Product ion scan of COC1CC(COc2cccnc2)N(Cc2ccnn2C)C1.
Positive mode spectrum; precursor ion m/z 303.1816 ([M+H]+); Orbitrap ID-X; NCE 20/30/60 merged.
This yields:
m/z:
95.0602 125.0960 176.1182 190.0974 207.1129 208.1445 303.1816
rel_int:
100 2 3 33 2 18 4
assignment:
[C5H7N2+] - [C10H14N3+] [C10H12N3O+] [C11H15N2O2+] [C11H18N3O+] [C16H23N4O2+]
